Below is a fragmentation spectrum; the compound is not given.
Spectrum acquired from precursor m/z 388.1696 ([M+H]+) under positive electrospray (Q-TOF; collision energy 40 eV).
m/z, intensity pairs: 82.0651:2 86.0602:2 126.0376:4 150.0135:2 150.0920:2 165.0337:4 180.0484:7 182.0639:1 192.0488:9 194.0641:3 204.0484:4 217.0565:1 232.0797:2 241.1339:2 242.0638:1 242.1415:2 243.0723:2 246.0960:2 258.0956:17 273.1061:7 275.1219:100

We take [M+H]+, so the intact neutral weighs 388.1696 - 1.0073 = 387.1623 Da.
Candidates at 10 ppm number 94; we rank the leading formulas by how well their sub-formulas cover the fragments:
C20H25N3O3S +1.7 ppm, 98%
C11H27FN7O3PS +1.4 ppm, 92%
C12H21N9O6 +2.2 ppm, 88%
C10H23F2N9O3S +2.7 ppm, 88%
C14H24F3N3O6 +1.6 ppm, 85%
Record: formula C20H25N3O3S; mass accuracy +1.7 ppm; RDBE 10; chosen by fragment support.
Fragment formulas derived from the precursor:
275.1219 C15H19N2OS+, loss of C5H7NO2
273.1061 C15H17N2OS+, loss of C5H9NO2
258.0956 C15H16NOS+, loss of C5H10N2O2
204.0484 C11H10NOS+, loss of C9H16N2O2
192.0488 C10H10NOS+, loss of C10H16N2O2
180.0484 C9H10NOS+, loss of C11H16N2O2
126.0376 C6H8NS+, loss of C14H18N2O3
Cleavage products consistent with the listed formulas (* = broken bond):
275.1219 *N1CCC(c2nc(-c3ccccc3OC)cs2)CC1
273.1061 *N1CCC(c2nc(-c3ccccc3OC)cs2)CC1
258.0956 *CCC(CC*)c1nc(-c2ccccc2OC)cs1
204.0484 *C(*)c1nc(-c2ccccc2OC)cs1
With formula C20H25N3O3S, the structure that explains the spectrum is COc1ccccc1-c1csc(C2CCN(C(=O)C(C)NC(C)=O)CC2)n1.
